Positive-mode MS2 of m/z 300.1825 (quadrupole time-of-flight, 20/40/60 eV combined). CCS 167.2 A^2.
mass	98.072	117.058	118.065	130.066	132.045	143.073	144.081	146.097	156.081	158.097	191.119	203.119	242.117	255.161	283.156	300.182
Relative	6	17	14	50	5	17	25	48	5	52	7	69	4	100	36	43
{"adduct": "[M+H]+", "neutral_mass": "299.1746", "precursor_ion": "C16H22N5O+", "fragments": "255.161 C15H19N4+, 203.119 C12H15N2O+, 158.097 C11H12N+", "formula": "C16H21N5O", "smiles": "CCc1nc(CN2c3ccccc3C(C(N)=O)CC2C)n[nH]1"}
